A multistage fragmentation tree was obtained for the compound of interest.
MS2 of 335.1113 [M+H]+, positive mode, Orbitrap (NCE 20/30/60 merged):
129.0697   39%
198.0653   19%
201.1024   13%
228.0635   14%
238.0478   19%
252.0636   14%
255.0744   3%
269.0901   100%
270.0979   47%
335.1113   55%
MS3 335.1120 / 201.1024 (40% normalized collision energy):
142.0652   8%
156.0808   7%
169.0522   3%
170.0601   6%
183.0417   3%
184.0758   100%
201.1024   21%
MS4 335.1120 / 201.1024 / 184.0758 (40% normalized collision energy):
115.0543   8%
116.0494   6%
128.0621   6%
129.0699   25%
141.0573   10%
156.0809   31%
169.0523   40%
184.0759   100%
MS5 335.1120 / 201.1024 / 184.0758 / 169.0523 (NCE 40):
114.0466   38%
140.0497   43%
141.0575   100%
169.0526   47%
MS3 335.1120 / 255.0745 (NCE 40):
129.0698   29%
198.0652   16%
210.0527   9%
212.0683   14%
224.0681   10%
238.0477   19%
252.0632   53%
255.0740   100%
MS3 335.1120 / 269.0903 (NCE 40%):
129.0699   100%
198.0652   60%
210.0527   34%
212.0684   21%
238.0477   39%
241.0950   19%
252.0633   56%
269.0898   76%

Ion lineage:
C16H14F3N4O+, minus C4HF3N2 gives C12H13N2O+, minus H3N gives C12H10NO+, minus CH3 gives C11H7NO+
C16H14F3N4O+, minus C4H4N2 gives C12H10F3N2O+
C16H14F3N4O+, minus C3H2N2 gives C13H12F3N2O+
1. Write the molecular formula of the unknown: C16H13F3N4O
2. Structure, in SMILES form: C(F)(F)(F)c1ccc(C2C(C#N)=C(N)Oc3c2c(C)nn3C)cc1
3. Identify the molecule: BQU57
